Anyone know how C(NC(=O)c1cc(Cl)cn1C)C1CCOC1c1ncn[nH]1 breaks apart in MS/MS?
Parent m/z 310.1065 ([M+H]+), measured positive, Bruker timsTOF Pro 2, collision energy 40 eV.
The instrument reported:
142.006	100
122.071	21
152.082	16
114.011	8
195.088	7
78.034	6
124.087	5
126.055	5
134.072	5
87.000	5
140.082	3
CCS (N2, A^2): 171.8
